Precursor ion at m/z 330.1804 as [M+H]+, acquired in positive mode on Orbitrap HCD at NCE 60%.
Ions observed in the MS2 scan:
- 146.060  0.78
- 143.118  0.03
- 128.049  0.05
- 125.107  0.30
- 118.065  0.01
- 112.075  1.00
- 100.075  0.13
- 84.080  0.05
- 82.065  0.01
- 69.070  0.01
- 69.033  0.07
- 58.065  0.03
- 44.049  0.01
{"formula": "C18H23N3O3", "smiles": "O=C1CCCN1CCN(C)C(=O)CC1CC(=O)Nc2ccccc21"}
